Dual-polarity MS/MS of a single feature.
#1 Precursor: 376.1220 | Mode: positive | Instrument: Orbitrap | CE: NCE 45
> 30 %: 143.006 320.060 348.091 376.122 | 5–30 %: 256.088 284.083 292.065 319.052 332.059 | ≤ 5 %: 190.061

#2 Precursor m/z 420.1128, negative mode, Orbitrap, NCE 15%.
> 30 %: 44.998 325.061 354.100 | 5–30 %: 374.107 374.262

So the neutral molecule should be 375.1147 from 376.1220 as [M+H]+, 375.1146 from 420.1128 as [M+HCOO]-.
Q: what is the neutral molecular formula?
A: C19H19ClFN3O2
Q: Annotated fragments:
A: from the [M+H]+ precursor, 348.091 C17H16ClFN3O2+, 332.059 C16H12ClFN3O2+, 320.060 C15H12ClFN3O2+, 292.065 C14H12ClFN3O+, 143.006 C7H5ClF+
Q: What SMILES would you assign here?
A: n1cnc(NCc2c(F)cccc2Cl)c2cc(OCC)c(OCC)cc12
Q: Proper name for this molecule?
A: N-(2-chloro-6-fluorobenzyl)-6,7-diethoxyquinazolin-4-amine
